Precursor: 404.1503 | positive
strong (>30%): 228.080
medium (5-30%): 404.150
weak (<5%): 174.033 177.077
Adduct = [M+H]+
Candidate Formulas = C17H21N7O3S (+0.9 ppm), C16H31ClFNO3S2 (+3.1 ppm), C16H25N3O7S (+4.2 ppm); 62 CHNOPSFCl formulas within 5 ppm
Formula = C17H21N7O3S
Precursor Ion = C17H22N7O3S+
Groups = sulfonamide, piperidine, imidazole, pyrazole, pyrimidine
Name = 2-({1-[(1-methyl-1H-imidazol-2-yl)sulfonyl]piperidin-4-yl}oxy)-5-(1-methyl-1H-pyrazol-4-yl)pyrimidine
Smiles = n1(C)ccnc1S(=O)(=O)N1CCC(Oc2ncc(-c3cnn(C)c3)cn2)CC1
Instrument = Orbitrap ID-X
Collision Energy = NCE 15%
